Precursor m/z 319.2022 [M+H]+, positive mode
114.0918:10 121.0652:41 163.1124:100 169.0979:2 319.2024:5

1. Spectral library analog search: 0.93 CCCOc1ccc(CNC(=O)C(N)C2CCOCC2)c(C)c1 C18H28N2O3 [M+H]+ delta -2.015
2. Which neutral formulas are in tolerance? C11H26N8OS (-0.3 ppm), C15H27FN2O4 (-1.8 ppm), C18H26N2O3 (+1.8 ppm), C8H24F2N8O3 (+3.1 ppm), C16H23FN6 (-6.0 ppm); 17 CHNOPSFCl formulas within 10 ppm
3. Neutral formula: C18H26N2O3
4. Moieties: urea; benzene ring
5. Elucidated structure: Cc1ccc(CNC(=O)NC2CC3CCC2O3)c(OC(C)C)c1
6. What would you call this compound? 1-{[4-methyl-2-(propan-2-yloxy)phenyl]methyl}-3-{7-oxabicyclo[2.2.1]heptan-2-yl}urea
7. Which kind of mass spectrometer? Bruker timsTOF Pro 2
8. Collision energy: 20 eV
9. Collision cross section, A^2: 178.5
